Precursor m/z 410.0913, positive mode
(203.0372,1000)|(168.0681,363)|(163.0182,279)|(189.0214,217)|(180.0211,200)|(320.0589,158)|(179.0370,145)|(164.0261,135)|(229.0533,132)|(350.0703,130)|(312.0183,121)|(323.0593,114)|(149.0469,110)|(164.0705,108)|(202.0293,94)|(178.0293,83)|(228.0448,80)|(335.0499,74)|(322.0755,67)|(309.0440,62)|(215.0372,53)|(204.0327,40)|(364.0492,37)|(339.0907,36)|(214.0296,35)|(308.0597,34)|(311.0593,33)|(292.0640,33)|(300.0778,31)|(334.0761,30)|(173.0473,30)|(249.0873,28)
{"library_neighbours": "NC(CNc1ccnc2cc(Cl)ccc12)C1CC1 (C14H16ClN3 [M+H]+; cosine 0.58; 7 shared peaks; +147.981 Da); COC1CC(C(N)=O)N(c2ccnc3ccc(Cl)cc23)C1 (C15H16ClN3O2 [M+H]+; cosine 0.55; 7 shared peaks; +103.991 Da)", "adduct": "[M+H]+", "neutral_mass": "409.0829", "candidate_formulas": "C13H18Cl2FN7O3 (+2.0 ppm), C21H16ClN3O4 (+2.7 ppm), C25H10F3N3 (+3.3 ppm), C10H15F4N5O8 (-4.0 ppm); 103 CHNOPSFCl formulas within 5 ppm", "formula": "C21H16ClN3O4", "fragments": "350.0703 C19H13ClN3O2+; 322.0755 C18H13ClN3O+; 320.0589 C18H11ClN3O+", "smiles": "COc1cccc(OC)c1-c1cc(C(=O)O)nn1-c1ccnc2cc(Cl)ccc12", "instrument": "Orbitrap ID-X", "collision_energy": "60% (normalized)"}
